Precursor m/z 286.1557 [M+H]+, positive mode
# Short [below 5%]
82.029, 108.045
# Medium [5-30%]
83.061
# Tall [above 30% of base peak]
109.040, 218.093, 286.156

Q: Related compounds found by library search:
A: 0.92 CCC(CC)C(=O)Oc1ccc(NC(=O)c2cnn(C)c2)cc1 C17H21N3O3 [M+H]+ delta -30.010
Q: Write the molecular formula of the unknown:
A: C16H19N3O2
Q: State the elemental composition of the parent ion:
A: C16H20N3O2+
Q: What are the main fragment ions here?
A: 218.093 C11H12N3O2+; 109.040 C5H5N2O+; 108.045 C6H6NO+; 83.061 C4H7N2+
Q: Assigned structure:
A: c1nn(C)cc1C(=O)Nc1ccc(OC2CCCC2)cc1
Q: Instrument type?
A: Bruker timsTOF Pro 2
Q: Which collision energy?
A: 20/40/60 eV combined
Q: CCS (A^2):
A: 174.9
